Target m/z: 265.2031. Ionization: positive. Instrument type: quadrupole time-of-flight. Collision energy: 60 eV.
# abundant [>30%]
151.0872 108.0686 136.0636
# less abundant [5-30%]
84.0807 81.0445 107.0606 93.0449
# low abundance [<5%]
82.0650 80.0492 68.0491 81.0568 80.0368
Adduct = [M+H]+
Formula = C14H24N4O
Name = N-methyl-1-[1-methyl-5-(propan-2-yl)-1H-pyrazole-3-carbonyl]piperidin-3-amine
Smiles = C1CCN(C(=O)c2cc(C(C)C)n(C)n2)CC1NC
